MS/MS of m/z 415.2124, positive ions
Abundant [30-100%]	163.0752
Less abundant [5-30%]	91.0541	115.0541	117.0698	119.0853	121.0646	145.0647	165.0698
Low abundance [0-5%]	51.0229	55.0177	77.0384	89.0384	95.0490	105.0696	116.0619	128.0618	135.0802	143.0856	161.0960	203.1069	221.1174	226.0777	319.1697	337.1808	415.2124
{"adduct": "[M+H]+", "neutral_mass": "414.2042", "formula": "C24H30O6", "precursor_ion": "C24H31O6+", "fragments": "163.0752 C10H11O2+, 121.0646 C8H9O+, 117.0698 C9H9+, 115.0541 C9H7+, 91.0541 C7H7+", "rdbe": "10", "class": "Steroid lactones", "smiles": "O1C(=O)CCC12CCC1C3C(C(=O)OC)CC4=CC(=O)CCC4(C)C34OC4CC12C", "name": "Eplerenone", "instrument": "Orbitrap ID-X, MSn scans merged into one pseudo-MS2", "collision_energy": "NCE 20/30/40/60 merged"}
